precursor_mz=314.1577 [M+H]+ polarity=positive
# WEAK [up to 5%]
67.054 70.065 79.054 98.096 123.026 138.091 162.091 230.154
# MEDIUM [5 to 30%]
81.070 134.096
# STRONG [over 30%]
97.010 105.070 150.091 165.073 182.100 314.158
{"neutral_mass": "313.1500", "formula": "C19H23NOS", "smiles": "Cc1cccc(CC(=O)NCC2(c3ccsc3)CCCC2)c1", "instrument": "Orbitrap ID-X", "collision_energy": "merged NCE 20/30/60"}
